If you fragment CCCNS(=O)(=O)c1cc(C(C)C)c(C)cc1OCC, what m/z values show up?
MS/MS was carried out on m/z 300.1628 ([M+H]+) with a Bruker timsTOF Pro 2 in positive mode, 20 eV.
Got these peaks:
mz,intensity,formula
197.0638,999,C10H13O2S+
241.0898,127,C12H17O3S+
199.0610,56,
223.0791,46,C12H15O2S+
181.0326,34,C9H9O2S+
300.1636,28,C15H26NO3S+
153.0379,26,C8H9OS+
149.0966,23,C10H13O+
135.0809,22,C9H11O+
